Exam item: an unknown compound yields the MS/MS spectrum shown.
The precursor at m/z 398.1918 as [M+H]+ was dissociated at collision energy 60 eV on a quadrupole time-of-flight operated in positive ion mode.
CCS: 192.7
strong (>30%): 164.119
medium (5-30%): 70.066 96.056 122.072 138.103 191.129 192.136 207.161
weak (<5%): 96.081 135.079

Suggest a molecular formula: C17H22F3N7O. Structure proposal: CC1c2nnc(C3CCCC3)n2CCN1C(=O)Nc1cnn(CC(F)(F)F)c1.
